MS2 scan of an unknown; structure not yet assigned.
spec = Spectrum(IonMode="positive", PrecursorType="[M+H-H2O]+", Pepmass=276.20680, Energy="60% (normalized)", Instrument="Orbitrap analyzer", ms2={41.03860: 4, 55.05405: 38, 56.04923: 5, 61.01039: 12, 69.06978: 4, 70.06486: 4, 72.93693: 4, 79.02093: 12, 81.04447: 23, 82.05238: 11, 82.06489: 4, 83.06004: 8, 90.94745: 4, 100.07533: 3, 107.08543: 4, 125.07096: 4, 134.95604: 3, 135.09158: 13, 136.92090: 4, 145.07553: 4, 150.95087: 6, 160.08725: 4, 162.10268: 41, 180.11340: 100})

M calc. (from [M+H-H2O]+): 276.20680 + 17.0033 = 293.2101 Da
Exam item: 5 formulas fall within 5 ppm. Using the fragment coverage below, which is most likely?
C16H27N3O2 -0.8 ppm, 86%
C9H24FN9O +4.4 ppm, 33%
C13H28FN3O3 -4.7 ppm, 26%
The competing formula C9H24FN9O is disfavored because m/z 180.11340, explained by C16H27N3O2 as C9H14N3O+, is not a subformula ion of it.
Fragments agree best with C16H27N3O2, which has 5 rings plus double bonds and a -0.8 ppm error.
Annotated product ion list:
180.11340 C9H14N3O+, loss of C7H12
162.10268 C9H12N3+, loss of C7H14O
135.09158 C8H11N2+, loss of C8H15NO
83.06004 C4H7N2+, loss of C12H19NO
82.05238 C4H6N2+, loss of C12H20NO
81.04447 C4H5N2+, loss of C12H21NO
55.05405 C4H7+, loss of C12H19N3O
The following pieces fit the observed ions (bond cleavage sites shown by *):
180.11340 *C(=O)C(CCCN)Cc1cn(*)cn1
83.06004 *Cc1cn(*)cn1
82.05238 *Cc1cn(*)cn1
81.04447 *Cc1cn(*)cn1
Which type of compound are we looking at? Organic acids and derivatives > Carboxylic acids and derivatives > Amino acids, peptides, and analogues
So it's CC1CCC(n2cnc(CC(CCCN)C(=O)O)c2)CC1, which fits C16H27N3O2.
